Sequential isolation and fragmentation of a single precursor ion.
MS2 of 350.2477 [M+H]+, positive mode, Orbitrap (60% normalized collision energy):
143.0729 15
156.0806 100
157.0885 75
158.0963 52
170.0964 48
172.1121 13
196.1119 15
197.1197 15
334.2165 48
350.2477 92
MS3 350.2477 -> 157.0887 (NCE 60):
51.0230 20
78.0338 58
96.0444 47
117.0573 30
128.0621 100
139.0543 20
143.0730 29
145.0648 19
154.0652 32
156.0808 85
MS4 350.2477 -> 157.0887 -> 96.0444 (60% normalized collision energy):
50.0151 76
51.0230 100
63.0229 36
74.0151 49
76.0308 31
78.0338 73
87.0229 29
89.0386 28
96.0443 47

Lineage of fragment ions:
C24H32NO+ -(C13H21O)-> C11H11N+
1. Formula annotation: C24H31NO
2. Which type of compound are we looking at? Steroids and steroid derivatives / Androstane steroids
3. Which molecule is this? Abiraterone
4. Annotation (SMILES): CC12CCC(O)CC1=CCC1C2CCC2(C)C(c3cccnc3)=CCC12
